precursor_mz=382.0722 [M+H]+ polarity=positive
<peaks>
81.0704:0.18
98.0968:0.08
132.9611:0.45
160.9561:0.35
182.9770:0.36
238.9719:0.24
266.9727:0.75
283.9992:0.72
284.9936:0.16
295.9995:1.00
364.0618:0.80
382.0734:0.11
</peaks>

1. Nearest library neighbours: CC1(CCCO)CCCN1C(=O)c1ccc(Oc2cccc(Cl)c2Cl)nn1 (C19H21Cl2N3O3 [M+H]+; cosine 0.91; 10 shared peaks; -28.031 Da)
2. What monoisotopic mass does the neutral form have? 381.0647
3. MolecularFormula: C17H17Cl2N3O3
4. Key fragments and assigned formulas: 364.0618 C17H16Cl2N3O2+; 295.9995 C12H8Cl2N3O2+; 266.9727 C11H5Cl2N2O2+
5. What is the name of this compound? 1-[6-(2,3-dichlorophenoxy)pyridazine-3-carbonyl]-4-methylpiperidin-4-ol
6. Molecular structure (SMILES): CC1(O)CCN(C(=O)c2ccc(Oc3cccc(Cl)c3Cl)nn2)CC1
7. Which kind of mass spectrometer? Bruker timsTOF Pro 2
8. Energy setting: stepped 20/40/60 eV
9. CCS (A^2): 187.4
